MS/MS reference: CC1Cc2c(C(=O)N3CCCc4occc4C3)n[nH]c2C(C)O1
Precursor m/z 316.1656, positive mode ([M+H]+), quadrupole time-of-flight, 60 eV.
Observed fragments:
M/Z	norm. int.	label
67.0191	0.03	C4H3O+
77.0398	0.43	C6H5+
80.0502	0.04	C5H6N+
91.0552	0.28	C7H7+
93.0706	0.11	C7H9+
95.0499	0.03	C6H7O+
103.0547	0.07	C8H7+
121.0658	0.11	C8H9O+
135.0559	1.00	C7H7N2O+
179.0825	0.22	C9H11N2O2+
Ion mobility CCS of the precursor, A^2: 174.0
